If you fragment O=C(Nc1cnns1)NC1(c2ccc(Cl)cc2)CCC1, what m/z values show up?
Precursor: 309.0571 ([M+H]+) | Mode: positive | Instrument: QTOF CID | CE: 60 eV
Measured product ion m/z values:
above 30% of base peak: m/z 137.0158; 130.0774; 129.0697; 125.0153; 115.0545; 102.0465; 102.0121; 101.0383
